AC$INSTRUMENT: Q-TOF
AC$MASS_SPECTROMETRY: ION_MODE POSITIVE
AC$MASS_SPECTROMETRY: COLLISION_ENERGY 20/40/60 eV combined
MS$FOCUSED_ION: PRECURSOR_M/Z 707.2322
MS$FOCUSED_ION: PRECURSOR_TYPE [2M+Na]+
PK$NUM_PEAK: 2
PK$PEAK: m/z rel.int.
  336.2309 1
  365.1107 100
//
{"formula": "C18H18N2O5", "fragments": "365.1107 C18H18N2NaO5+"}
